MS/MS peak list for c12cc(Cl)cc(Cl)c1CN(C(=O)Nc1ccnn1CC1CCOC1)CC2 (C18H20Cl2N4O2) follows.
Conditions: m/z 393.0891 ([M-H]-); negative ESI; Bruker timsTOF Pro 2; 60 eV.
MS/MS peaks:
strong (>30%): 82.0403 [C3H4N3-] 81.0325
medium (5-30%): 136.0892
weak (<5%): 197.9896 [C9H6Cl2N-] 132.0572 [C7H6N3-] 120.0210 [C5H2N3O-] 107.0121 94.0417 [C4H4N3-]
Ion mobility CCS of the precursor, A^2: 191.6
